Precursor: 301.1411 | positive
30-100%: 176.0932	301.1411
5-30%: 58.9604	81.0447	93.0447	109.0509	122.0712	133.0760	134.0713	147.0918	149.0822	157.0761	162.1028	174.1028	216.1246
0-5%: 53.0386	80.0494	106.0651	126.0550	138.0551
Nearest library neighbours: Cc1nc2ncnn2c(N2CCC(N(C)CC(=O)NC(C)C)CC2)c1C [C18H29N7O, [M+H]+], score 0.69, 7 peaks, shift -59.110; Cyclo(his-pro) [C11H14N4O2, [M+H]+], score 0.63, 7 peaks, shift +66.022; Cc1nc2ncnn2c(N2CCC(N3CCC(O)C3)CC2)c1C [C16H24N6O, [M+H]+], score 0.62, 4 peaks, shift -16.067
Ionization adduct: [M+H]+
Provide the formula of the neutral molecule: C14H16N6O2
Formula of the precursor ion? C14H17N6O2+
Product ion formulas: 216.1246 C11H14N5+; 176.0932 C8H10N5+; 149.0822 C7H9N4+
Propose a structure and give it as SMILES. Cc1nc2ncnn2c(N2CC3C(=O)N(C)C(=O)C3C2)c1C
Which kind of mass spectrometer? Orbitrap ID-X
Energy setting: NCE 60%
